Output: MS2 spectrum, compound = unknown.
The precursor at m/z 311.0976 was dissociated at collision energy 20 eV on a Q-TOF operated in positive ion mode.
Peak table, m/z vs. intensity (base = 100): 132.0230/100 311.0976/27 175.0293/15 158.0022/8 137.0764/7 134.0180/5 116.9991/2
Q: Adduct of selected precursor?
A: [M+H]+
Q: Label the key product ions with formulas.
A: 158.0022 C4H4N3O2S+; 137.0764 C9H10F+; 132.0230 C3H6N3OS+
Q: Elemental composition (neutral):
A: C13H15FN4O2S
Q: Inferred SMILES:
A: COc1nnc(NC(=O)NC(C)(C)c2cccc(F)c2)s1
